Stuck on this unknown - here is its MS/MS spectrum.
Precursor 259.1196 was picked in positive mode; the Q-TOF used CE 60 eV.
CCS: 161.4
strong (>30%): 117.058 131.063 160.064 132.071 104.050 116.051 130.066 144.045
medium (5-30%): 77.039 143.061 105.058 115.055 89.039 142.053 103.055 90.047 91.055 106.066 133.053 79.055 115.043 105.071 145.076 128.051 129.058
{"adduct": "[M+H]+", "formula": "C13H14N4O2", "groups": "lactam, aniline nitrogen, benzene ring", "smiles": "Cc1nc(CNc2cccc3c2CCNC3=O)no1"}
